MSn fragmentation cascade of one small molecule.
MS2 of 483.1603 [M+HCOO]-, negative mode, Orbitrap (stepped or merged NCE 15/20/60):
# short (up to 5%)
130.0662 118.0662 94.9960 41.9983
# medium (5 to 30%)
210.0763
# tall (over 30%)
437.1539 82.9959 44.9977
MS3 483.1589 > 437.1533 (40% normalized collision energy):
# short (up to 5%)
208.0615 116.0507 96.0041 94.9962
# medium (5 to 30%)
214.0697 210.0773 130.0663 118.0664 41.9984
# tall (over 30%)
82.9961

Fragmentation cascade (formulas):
C25H27N2O6S- -(CH2O2)-> C24H25N2O4S-
FORMULA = C24H26N2O4S
SMILES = COc1cc(C(=O)NCC(c2cccs2)N2CCc3ccccc32)cc(OC)c1OC
